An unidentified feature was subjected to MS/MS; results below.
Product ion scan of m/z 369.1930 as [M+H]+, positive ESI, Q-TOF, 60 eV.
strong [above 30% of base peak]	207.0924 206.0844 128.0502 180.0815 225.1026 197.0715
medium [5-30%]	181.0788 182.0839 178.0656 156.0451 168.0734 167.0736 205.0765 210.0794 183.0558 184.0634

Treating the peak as [M+H]+ leaves a neutral of 369.1930 - 1.0073 = 368.1857 Da.
58 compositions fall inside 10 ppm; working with C20H24N4O3 (+2.4 ppm; RDBE 11).
Sub-formulas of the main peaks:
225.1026 C14H13N2O+, loss of C6H12N2O2
207.0924 C14H11N2+, loss of C6H14N2O3
206.0844 C14H10N2+, loss of C6H15N2O3
197.0715 C12H9N2O+, loss of C8H16N2O2
182.0839 C12H10N2+, loss of C8H15N2O3
181.0788 C12H9N2+, loss of C8H16N2O3
180.0815 C13H10N+, loss of C7H15N3O3
178.0656 C13H8N+, loss of C7H17N3O3
128.0502 C9H6N+, loss of C11H19N3O3
Fragment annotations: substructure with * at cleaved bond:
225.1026 *C(=O)c1cc2ccccc2nc1N1CCCC1
197.0715 *CCNC(=O)c1cc2ccccc2nc1*
128.0502 *c1cc2ccccc2nc1*
The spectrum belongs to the C20H24N4O3 compound C(CNC(=O)c1cc2ccccc2nc1N1CCCC1)CN1CCOC1=O.
